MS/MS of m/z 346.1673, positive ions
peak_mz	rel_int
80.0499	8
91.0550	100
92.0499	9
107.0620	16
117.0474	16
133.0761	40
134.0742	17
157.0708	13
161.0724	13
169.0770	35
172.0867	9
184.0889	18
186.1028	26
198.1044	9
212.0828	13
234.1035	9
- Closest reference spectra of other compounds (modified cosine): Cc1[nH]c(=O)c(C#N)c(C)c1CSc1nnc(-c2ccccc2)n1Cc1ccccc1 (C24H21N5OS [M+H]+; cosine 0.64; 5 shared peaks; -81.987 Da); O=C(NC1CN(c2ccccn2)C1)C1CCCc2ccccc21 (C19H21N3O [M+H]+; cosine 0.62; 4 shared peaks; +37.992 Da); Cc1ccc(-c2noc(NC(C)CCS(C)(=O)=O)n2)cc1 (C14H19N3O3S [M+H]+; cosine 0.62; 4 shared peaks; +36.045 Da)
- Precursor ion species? [M+H]+
- Neutral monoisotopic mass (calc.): 345.1590
- Candidate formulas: C20H19N5O (+3.1 ppm), C20H27NS2 (+4.4 ppm), C16H25ClFN3O2 (-5.5 ppm), C15H19F4N5 (+6.9 ppm), C17H29ClNO2P (-7.0 ppm); 46 CHNOPSFCl formulas within 10 ppm
- Molecular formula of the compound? C20H19N5O
- Major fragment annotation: 169.0770 C11H9N2+, 133.0761 C8H9N2+, 91.0550 C7H7+
- RDBE: 14
- Proposed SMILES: Oc1nc(C2CC2)nc2c1CN(c1ccnc(Cc3ccccc3)n1)C2
- Instrument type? Bruker timsTOF Pro 2
- CE: 60 eV
- Collision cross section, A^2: 193.2
